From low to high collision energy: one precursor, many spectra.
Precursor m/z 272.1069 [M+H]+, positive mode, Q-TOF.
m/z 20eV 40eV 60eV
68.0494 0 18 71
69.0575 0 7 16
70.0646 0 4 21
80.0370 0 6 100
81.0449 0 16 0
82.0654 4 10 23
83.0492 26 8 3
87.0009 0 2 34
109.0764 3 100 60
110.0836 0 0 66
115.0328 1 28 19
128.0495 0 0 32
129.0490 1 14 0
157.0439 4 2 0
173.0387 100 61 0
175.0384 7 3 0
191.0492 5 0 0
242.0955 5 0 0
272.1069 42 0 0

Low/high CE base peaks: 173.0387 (C6H9N2O2S+) / 80.0370 (C4H4N2+).
fragments: 173.0387 C6H9N2O2S+, 129.0490 C5H9N2S+, 115.0328 C4H7N2S+, 110.0836 C6H10N2+, 109.0764 C6H9N2+, 83.0492 C5H7O+, 82.0654 C5H8N+, 81.0449 C4H5N2+
formula: C11H17N3O3S
smiles: CCn1cc(S(=O)(=O)NC2C3COCC32)nc1C
